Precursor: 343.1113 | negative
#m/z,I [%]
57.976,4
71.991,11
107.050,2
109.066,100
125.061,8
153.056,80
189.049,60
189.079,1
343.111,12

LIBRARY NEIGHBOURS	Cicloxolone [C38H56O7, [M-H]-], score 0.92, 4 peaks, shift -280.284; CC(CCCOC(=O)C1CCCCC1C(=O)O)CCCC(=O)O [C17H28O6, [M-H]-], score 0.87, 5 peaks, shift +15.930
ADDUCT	[M-H]-
CANDIDATE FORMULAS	C15H18F2N2O5 (+0.6 ppm), C12H23Cl2FN4O2 (+1.1 ppm), C18H20N2O3S (-2.6 ppm), C10H19ClF2N6O3 (+3.1 ppm); 43 CHNOPSFCl formulas within 5 ppm
FORMULA	C18H20N2O3S
FRAGMENTS	189.049 C10H9N2S-; 153.056 C8H9O3-; 109.066 C7H9O-
SMILES	Cc1ccc(-c2csc(NC(=O)C3CCCCC3C(=O)O)n2)cc1
INSTRUMENT	Orbitrap ID-X, MSn scans merged into one pseudo-MS2
COLLISION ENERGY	NCE 15/20/40/60 merged
